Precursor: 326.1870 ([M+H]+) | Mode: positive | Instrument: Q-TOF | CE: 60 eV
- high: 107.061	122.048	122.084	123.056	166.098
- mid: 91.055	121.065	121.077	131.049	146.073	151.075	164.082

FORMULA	C19H23N3O2
SMILES	COc1ccc(C(NC(=O)c2ccnc(N(C)C)c2)C2CC2)cc1
